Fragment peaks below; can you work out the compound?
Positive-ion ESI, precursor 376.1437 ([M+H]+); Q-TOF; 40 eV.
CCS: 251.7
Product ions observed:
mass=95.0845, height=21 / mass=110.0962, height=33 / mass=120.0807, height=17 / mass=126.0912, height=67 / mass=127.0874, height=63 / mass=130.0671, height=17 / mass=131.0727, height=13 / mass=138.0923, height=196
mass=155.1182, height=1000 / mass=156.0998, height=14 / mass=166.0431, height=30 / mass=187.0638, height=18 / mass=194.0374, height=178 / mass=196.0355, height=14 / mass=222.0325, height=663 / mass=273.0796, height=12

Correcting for [M+H]+, the parent compound comes out at 376.1437 - 1.0073 = 375.1364 Da.
Elemental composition C19H22ClN3O3 (+3.9 ppm, RDBE 10), picked from 99 formulas within 10 ppm.
The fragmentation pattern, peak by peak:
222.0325 C11H9ClNO2+, loss of C8H14N2O
194.0374 C10H9ClNO+, loss of C9H14N2O2
166.0431 C9H9ClN+, loss of C10H14N2O3
155.1182 C8H15N2O+, loss of C11H8ClNO2
138.0923 C8H12NO+, loss of C11H11ClN2O2
127.0874 C6H11N2O+, loss of C13H12ClNO2
126.0912 C7H12NO+, loss of C12H11ClN2O2
110.0962 C7H12N+, loss of C12H11ClN2O3
Assigned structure O=C(C1CCN(c2cccc(Cl)c2)C1=O)N1CCC(N2CCCC2=O)C1; molecular formula C19H22ClN3O3.
